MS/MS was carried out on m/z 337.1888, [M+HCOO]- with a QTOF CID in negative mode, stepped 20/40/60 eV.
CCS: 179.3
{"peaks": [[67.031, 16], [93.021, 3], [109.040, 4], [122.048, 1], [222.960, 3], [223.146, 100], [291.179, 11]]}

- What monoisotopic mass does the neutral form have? 292.1899
- Based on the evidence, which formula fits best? C15H24N4O2
- Precursor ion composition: C16H25N4O4-
- Label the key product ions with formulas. 223.146 C12H19N2O2-, 67.031 C3H3N2-
- Propose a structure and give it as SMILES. O=C(CCn1cccn1)NC1CCCC1N1CCC(O)C1
- Which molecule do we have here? N-[(1R,2S)-2-(3-hydroxypyrrolidin-1-yl)cyclopentyl]-3-(1H-pyrazol-1-yl)propanamide
